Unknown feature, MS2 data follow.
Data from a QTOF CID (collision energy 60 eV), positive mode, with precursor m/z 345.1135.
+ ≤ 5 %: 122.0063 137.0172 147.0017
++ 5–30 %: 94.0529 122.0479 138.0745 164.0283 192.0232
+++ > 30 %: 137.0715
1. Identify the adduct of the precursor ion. [M+H]+
2. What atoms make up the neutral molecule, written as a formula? C15H16N6O2S
3. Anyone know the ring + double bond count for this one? 11
4. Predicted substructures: amide; pyrazole; thiazole
5. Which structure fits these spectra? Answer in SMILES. CC(C)c1cc(C(=O)Nc2nc(-c3c[nH]c(C(N)=O)c3)cs2)n[nH]1
6. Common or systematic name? N-[4-(5-carbamoyl-1H-pyrrol-3-yl)-1,3-thiazol-2-yl]-5-(propan-2-yl)-1H-pyrazole-3-carboxamide
